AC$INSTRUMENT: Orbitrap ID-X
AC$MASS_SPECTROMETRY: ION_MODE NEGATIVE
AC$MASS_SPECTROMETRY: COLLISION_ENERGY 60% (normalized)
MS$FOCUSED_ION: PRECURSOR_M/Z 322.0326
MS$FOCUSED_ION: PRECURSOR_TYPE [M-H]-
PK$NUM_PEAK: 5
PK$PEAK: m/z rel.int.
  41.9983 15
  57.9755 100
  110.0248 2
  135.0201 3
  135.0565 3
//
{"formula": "C13H13N3O3S2", "precursor_ion": "C13H12N3O3S2-", "diagnostic_ions": "41.9983 = cyanate", "name": "N-[(3-carbamoyl-4,5-dimethylthiophen-2-yl)carbamothioyl]furan-2-carboxamide", "smiles": "Cc1sc(NC(=S)NC(=O)c2ccco2)c(C(N)=O)c1C"}
